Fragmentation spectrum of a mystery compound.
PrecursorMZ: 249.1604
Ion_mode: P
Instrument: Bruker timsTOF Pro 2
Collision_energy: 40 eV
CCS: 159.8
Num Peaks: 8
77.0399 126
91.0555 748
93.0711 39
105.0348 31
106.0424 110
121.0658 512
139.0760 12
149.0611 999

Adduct [M+H]+ -> M = 249.1604 - 1.0073 = 248.1531 Da
Q: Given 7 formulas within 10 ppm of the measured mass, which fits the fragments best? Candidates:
C7H20N8S -0.2 ppm, 40%
C14H20N2O2 +2.6 ppm, 100%
C9H21ClN6 +6.0 ppm, 65%
C7H17FN8O +8.8 ppm, 26%
Best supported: C14H20N2O2, mass error +2.6 ppm, RDBE 6.
Main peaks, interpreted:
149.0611 C9H9O2+, loss of C5H12N2
121.0658 C8H9O+, loss of C6H12N2O
106.0424 C7H6O+, loss of C7H15N2O
91.0555 C7H7+, loss of C7H14N2O2
77.0399 C6H5+, loss of C8H16N2O2; phenyl
Compound: NC1CCN(C(=O)c2ccc(C)c(OC)c2)CC1; Formula: C14H20N2O2
